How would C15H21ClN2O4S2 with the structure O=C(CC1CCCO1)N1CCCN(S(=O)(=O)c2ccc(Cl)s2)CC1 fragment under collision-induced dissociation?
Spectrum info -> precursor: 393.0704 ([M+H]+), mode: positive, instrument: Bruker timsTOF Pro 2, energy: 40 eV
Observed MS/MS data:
67.0549 | 42 C5H7+
70.0656 | 38 C4H8N+
71.0494 | 651 C4H7O+
82.0656 | 42 C5H8N+
85.0652 | 23 C5H9O+
95.0497 | 20 C6H7O+
97.0757 | 30 C5H9N2+
98.0844 | 171 C5H10N2+
99.0920 | 356 C5H11N2+
144.9518 | 93
163.0539 | 668 C5H11N2O2S+
180.9176 | 71 C4H2ClO2S2+
281.0185 | 1000 C9H14ClN2O2S2+
CCS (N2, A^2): 183.4
